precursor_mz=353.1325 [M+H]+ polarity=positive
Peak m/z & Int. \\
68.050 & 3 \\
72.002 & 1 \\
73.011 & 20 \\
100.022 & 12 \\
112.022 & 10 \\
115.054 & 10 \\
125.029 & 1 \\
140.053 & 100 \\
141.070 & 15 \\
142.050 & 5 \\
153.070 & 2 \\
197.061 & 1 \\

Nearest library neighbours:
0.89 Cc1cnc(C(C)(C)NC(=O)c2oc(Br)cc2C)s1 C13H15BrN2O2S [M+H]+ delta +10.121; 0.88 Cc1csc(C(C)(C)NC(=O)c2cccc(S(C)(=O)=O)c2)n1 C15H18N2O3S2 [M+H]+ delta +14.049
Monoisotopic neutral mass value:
352.1245
Which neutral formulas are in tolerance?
C20H20N2O2S (+1.9 ppm), C18H25O3PS (-2.8 ppm), C10H21FN8OS2 (-3.3 ppm); 91 CHNOPSFCl formulas within 10 ppm
Formula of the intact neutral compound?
C20H20N2O2S
State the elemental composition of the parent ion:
C20H21N2O2S+
For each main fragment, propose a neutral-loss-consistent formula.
141.070 C11H9+; 140.053 C7H10NS+; 100.022 C4H6NS+; 68.050 C4H6N+
Anyone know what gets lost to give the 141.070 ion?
C9H12N2O2S
Candidate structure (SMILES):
Cc1csc(C(C)(C)NC(=O)c2cccc(Oc3ccccc3)c2)n1
Assigned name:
N-[2-(4-methyl-1,3-thiazol-2-yl)propan-2-yl]-3-phenoxybenzamide
Instrument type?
Bruker timsTOF Pro 2
Which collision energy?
60 eV
Collision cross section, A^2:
190.6
